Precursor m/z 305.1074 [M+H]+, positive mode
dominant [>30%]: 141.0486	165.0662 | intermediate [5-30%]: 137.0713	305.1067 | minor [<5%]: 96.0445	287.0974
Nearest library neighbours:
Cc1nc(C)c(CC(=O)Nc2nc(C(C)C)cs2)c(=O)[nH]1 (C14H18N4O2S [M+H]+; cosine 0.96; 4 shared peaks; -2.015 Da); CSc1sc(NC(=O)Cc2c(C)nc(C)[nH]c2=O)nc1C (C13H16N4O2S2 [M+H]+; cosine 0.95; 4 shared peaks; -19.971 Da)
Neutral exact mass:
304.0994
Empirical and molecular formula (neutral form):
C14H16N4O2S
Major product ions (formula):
165.0662 C8H9N2O2+; 141.0486 C6H9N2S+; 137.0713 C7H9N2O+
SMILES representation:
Cc1nc(C)c(CC(=O)Nc2nc(C3CC3)cs2)c(=O)[nH]1
Which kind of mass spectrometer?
Bruker timsTOF Pro 2
Which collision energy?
20 eV
CCS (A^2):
172.4
